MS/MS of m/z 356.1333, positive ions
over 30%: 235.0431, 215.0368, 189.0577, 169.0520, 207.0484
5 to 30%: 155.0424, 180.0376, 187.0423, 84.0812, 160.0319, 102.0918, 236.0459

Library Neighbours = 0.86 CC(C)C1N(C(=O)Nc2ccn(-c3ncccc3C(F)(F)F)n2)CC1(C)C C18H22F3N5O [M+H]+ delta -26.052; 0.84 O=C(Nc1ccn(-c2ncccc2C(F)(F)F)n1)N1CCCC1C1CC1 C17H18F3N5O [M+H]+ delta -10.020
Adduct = [M+H]+
Candidate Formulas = C15H16F3N5O2 (+1.2 ppm), C18H23F2NS2 (+5.7 ppm), C9H21ClF3N5O4 (+7.3 ppm), C15H21F4NO2S (+8.8 ppm); 73 CHNOPSFCl formulas within 10 ppm
Formula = C15H16F3N5O2
Precursor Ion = C15H17F3N5O2+
Smiles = O=C(Nc1ccn(-c2ncccc2C(F)(F)F)n1)N1CCCC1CO
Instrument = Bruker timsTOF Pro 2
Collision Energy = 60 eV
Ccs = 175.5
